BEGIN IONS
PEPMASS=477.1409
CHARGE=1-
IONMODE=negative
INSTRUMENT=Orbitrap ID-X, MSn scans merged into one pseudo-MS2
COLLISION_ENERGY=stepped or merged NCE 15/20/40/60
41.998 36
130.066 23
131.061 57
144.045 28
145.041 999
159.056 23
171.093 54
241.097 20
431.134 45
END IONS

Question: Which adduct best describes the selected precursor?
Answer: [M+HCOO]-
Question: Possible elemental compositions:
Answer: C15H21F5N4O5 (-1.2 ppm), C23H20N4O5 (-1.6 ppm), C17H29N4O3PS2 (+1.9 ppm), C17H31Cl2FN2O3S (+2.4 ppm), C14H19F3N10OS (+2.5 ppm); 110 CHNOPSFCl formulas within 5 ppm
Question: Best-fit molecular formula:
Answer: C23H20N4O5
Question: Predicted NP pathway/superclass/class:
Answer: Alkaloids > Anthranilic acid alkaloids
Question: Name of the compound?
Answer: Tryptoquivaline G
Question: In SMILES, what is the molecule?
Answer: c1ccc2c(c1)N1C(=O)C(C)(C)N(O)C1C21CC(n2cnc3ccccc3c2=O)C(=O)O1
Question: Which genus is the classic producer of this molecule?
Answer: Aspergillus
